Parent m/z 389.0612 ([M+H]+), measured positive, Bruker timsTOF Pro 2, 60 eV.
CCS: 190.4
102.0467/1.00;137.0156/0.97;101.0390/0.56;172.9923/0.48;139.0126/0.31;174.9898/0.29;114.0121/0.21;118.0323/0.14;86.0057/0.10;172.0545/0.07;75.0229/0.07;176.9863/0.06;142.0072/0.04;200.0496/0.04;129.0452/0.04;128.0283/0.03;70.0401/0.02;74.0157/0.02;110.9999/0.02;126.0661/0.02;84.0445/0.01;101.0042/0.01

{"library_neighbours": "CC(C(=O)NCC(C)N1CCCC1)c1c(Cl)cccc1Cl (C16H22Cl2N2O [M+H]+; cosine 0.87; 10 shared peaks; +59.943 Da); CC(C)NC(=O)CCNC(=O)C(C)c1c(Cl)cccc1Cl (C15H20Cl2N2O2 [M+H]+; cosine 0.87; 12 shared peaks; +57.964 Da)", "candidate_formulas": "C17H18ClFO5S (-2.1 ppm), C15H18Cl2N4O2S (+3.0 ppm), C13H19F2O7PS (-4.6 ppm), C17H13ClN4O5 (-9.1 ppm); 218 CHNOPSFCl formulas within 10 ppm", "formula": "C15H18Cl2N4O2S", "smiles": "COCCn1cnnc1SCC(=O)NC(C)c1ccc(Cl)cc1Cl"}
